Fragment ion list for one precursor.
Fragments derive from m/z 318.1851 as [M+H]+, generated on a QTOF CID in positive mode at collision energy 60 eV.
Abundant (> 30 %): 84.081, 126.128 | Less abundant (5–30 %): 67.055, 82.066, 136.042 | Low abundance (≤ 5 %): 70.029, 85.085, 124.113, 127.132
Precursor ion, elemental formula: C14H28N3O3S+
Which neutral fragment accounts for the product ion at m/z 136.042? C10H18N2O
Formula: C14H27N3O3S
rdbe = 3
Which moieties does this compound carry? tertiary amine, urea, piperidine
Q: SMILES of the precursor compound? CC(C)N1CCC(N(C)C(=O)N2CCS(=O)(=O)CC2)CC1
Title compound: N-methyl-1,1-dioxo-N-[1-(propan-2-yl)piperidin-4-yl]-1lambda6-thiomorpholine-4-carboxamide
